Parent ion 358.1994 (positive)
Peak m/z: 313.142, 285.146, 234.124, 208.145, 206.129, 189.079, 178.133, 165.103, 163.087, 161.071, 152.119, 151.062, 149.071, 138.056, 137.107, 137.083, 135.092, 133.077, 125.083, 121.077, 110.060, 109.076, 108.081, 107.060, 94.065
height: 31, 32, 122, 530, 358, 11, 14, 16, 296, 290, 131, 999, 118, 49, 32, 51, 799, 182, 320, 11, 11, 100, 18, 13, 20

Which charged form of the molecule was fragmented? [M+H]+. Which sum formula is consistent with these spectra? C17H23N7O2. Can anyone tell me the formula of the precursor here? C17H24N7O2+. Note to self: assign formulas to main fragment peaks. 208.145 C11H18N3O+, 206.129 C11H16N3O+, 163.087 C9H11N2O+, 161.071 C9H9N2O+, 151.062 C6H7N4O+, 135.092 C8H11N2+, 133.077 C8H9N2+, 125.083 C5H9N4+. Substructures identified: amide; lactam; pyrazole. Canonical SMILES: CCN1C(=O)CC(C(=O)Nc2nncn2C2CC2)C1c1cnn(C)c1C. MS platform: Bruker timsTOF Pro 2. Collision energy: 40 eV. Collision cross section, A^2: 184.3.
